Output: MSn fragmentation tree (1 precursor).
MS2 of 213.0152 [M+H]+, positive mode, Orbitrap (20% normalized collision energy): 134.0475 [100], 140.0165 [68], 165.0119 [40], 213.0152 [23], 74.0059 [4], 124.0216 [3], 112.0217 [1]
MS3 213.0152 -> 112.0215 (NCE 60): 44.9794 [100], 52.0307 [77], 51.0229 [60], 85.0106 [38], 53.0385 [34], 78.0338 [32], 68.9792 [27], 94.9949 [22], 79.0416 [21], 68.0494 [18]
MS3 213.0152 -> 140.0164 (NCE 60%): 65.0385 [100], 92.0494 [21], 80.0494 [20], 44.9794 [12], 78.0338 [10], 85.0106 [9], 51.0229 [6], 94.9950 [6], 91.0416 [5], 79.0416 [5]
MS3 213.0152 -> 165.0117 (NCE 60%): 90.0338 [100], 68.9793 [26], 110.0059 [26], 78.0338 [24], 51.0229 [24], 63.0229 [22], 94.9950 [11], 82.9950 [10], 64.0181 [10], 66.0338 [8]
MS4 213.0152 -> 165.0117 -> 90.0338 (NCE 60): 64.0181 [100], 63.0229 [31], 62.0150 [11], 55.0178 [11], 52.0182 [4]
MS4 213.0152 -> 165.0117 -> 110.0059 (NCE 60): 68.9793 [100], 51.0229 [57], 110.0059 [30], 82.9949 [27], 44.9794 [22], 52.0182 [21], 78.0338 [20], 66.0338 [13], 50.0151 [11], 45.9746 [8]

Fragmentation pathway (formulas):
C8H9N2OS2+ -(C3H3NOS)-> C5H6NS+
C8H9N2OS2+ -(C2H3NS)-> C6H6NOS+
C8H9N2OS2+ -(CH4S)-> C7H5N2OS+ -(CHNOS)-> C6H4N+
C8H9N2OS2+ -(CH4S)-> C7H5N2OS+ -(C2HNO)-> C5H4NS+
formula	C8H8N2OS2
smiles	CSC1=N[S+]([O-])c2ccccc2N1
